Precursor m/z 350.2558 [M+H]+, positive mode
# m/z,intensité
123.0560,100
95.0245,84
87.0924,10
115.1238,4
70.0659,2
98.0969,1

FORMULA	C18H31N5O2
NAME	N-[(2S)-1-[3-(dimethylamino)pyrrolidin-1-yl]-4-methyl-1-oxopentan-2-yl]-1-ethyl-1H-pyrazole-4-carboxamide
SMILES	O=C(NC(CC(C)C)C(=O)N1CCC(N(C)C)C1)c1cnn(CC)c1
INSTRUMENT	Bruker timsTOF Pro 2
COLLISION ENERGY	60 eV
CCS	190.2
